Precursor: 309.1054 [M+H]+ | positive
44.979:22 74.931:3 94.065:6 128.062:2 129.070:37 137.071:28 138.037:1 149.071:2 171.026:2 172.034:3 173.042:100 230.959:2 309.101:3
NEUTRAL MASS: 308.0983
CANDIDATE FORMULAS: C10H17F5N2OS (-0.2 ppm), C18H16N2OS (-0.7 ppm), C7H16ClF3N6O2 (+1.9 ppm), C11H13FN8S (+4.3 ppm), C7H18F2N4O5S (+5.0 ppm); 26 CHNOPSFCl formulas within 5 ppm
FORMULA: C18H16N2OS
FRAGMENTS: 173.042 C11H9S+; 172.034 C11H8S+; 137.071 C7H9N2O+; 94.065 C6H8N+
GROUPS: urea, benzene ring, thiophene
SMILES: O=C(NCc1ccccc1-c1ccsc1)Nc1ccccc1
NAME: 1-phenyl-3-(2-(thiophen-3-yl)benzyl)urea
INSTRUMENT: Orbitrap ID-X
COLLISION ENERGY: NCE 15/20/60 merged
